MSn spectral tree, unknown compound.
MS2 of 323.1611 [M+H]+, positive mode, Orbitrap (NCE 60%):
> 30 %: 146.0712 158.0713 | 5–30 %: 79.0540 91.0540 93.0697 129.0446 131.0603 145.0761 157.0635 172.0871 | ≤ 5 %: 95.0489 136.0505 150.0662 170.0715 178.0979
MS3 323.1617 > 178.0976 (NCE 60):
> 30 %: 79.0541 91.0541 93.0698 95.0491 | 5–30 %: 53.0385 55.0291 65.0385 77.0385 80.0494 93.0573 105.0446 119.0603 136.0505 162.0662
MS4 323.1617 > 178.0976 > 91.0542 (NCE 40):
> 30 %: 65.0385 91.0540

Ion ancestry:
C17H19N6O+ -(C8H7N3)-> C9H12N3O+ -(C2H5N3O)-> C7H7+
Question: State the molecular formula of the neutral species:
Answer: C17H18N6O
Question: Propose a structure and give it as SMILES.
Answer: O=c1[nH]nc(C2C(C3CC3)CCN2c2ncnc3ccccc23)[nH]1
Question: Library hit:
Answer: 3-[3-cyclopropyl-1-(quinazolin-4-yl)pyrrolidin-2-yl]-4,5-dihydro-1H-1,2,4-triazol-5-one
